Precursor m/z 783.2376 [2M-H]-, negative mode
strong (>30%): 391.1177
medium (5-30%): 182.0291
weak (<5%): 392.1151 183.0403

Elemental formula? C19H24N2O3S2. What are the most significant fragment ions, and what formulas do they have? 182.0291 C8H8NO2S-. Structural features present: amide, sulfonamide, benzene ring, thiophene. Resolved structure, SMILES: CC(c1ccc(S(N)(=O)=O)cc1)N(C)C(=O)c1cc2c(s1)CCCCC2. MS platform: Bruker timsTOF Pro 2. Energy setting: 60 eV. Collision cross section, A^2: 274.0.
